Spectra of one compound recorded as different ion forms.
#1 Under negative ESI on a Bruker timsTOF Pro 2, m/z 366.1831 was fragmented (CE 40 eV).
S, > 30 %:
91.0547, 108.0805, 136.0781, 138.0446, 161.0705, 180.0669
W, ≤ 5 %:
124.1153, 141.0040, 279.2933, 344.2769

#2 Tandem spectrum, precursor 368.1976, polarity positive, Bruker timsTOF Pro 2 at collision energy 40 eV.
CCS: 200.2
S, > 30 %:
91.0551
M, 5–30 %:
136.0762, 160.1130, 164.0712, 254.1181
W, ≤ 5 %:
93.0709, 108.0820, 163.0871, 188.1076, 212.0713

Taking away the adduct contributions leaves 367.1904 from 366.1831 as [M-H]-, 367.1903 from 368.1976 as [M+H]+.
Determine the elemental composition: C21H25N3O3. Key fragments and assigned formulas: from the [M+H]+ precursor, 212.0713 C13H10NO2+, 164.0712 C9H10NO2+, 160.1130 C11H14N+, 136.0762 C8H10NO+, 91.0551 C7H7+. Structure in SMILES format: c1(C(=O)NC2CCCN(Cc3ccccc3)C2=O)cc(O)nc(C(C)C)c1.
